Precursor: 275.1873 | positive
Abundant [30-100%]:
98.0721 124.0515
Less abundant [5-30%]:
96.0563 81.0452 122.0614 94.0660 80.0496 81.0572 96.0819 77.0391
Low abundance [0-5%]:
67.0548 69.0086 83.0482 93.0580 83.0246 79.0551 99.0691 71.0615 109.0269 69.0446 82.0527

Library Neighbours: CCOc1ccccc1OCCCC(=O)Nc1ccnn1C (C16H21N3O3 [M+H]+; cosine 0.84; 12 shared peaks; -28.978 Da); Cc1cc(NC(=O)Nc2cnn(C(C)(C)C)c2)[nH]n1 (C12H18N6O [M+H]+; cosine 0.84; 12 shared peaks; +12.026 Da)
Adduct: [M+H]+
Formula: C15H22N4O
Fragments: 124.0515 C5H6N3O+, 98.0721 C4H8N3+, 96.0563 C4H6N3+
Smiles: CCC(C)n1nc(NC(=O)c2[nH]c(C)cc2C)cc1C
Instrument: Bruker timsTOF Pro 2
Collision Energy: 60 eV
Ccs: 168.2
